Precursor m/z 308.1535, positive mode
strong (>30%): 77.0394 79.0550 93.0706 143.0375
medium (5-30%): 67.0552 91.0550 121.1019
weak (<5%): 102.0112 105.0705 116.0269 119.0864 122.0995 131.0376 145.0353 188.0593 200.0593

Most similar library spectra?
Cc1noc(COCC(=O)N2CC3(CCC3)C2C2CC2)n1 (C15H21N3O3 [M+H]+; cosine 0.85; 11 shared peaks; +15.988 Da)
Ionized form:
[M+H]+
Monoisotopic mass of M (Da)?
307.1451
Provide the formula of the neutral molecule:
C16H22ClN3O
The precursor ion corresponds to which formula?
C16H23ClN3O+
Main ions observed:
143.0375 C6H8ClN2+, 93.0706 C7H9+, 79.0550 C6H7+
Give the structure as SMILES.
Cc1nn(CC(=O)N2CC3(CCC3)C2C2CC2)c(C)c1Cl
MS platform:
Bruker timsTOF Pro 2
Which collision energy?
40 eV
CCS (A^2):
176.7
